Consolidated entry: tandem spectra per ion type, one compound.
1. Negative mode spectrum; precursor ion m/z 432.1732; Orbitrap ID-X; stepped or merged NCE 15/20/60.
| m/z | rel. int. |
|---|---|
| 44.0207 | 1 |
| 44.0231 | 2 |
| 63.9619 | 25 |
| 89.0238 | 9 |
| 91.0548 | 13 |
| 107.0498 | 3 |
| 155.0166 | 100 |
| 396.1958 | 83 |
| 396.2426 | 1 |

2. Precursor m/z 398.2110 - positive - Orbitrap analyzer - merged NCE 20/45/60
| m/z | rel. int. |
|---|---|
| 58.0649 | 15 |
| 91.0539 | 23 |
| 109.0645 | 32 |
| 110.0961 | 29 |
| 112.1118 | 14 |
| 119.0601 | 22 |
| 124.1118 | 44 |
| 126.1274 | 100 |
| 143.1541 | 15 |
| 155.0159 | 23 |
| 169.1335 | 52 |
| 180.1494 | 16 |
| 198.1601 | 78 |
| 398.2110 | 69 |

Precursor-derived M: 397.2038 from 432.1732 as [M+Cl]-; 397.2037 from 398.2110 as [M+H]+.
{"formula": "C19H31N3O4S", "fragments": "from the [M+H]+ precursor, 198.1601 C10H20N3O+, 169.1335 C9H17N2O+, 126.1274 C8H16N+, 124.1118 C8H14N+, 109.0645 C7H9O+", "smiles": "c1cc(S(=O)(=O)NC(C(=O)NCC2(C)CCN(C)CC2)C(C)O)ccc1C"}
